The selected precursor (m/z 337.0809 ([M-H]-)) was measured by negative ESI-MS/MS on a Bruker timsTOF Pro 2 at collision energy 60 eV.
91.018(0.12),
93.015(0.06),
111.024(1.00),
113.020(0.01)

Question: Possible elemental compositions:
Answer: C16H13F3N2O3 (+1.0 ppm), C20H16FO2P (+2.9 ppm), C13H15ClN6O3 (-3.7 ppm), C11H22ClF2O5P (+6.0 ppm); 100 CHNOPSFCl formulas within 10 ppm
Question: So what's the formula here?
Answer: C16H13F3N2O3
Question: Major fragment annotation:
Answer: 93.015 C6H2F-, 91.018 C6H3O-
Question: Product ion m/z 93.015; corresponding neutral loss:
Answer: C10H10F2N2O3
Question: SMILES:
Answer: O=C(Nc1cnc2c(c1)COCC2)c1c(F)cccc1OC(F)F
